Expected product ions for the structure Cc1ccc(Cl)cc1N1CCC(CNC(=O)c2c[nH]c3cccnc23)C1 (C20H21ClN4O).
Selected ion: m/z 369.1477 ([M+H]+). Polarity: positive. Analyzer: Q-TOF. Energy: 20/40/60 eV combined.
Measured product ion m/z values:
mz | norm. int. | assignment
:--- | :--- | :---
145.0400 | 100 | C8H5N2O+
369.1483 | 99 | C20H22ClN4O+
208.0888 | 19 | C12H15ClN+
225.1162 | 17 | C12H18ClN2+
117.0465 | 13 | 
158.0836 | 9 | C10H10N2+
206.0737 | 8 | C12H13ClN+
176.1073 | 5 | 
154.0422 | 4 | C8H9ClN+
147.0565 | 3 | 
90.0344 | 2 | C6H4N+
351.1374 | 2 | C20H20ClN4+
